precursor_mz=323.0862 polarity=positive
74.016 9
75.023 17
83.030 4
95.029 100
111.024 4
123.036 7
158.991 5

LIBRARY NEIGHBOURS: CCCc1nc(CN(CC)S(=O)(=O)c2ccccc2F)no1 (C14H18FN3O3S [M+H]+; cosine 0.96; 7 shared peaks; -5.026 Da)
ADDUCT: [M+H]+
FORMULA: C15H15FN2O3S
SMILES: CN(CC(=O)Nc1ccccc1)S(=O)(=O)c1ccccc1F
INSTRUMENT: Bruker timsTOF Pro 2
COLLISION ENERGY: 60 eV
CCS: 168.6
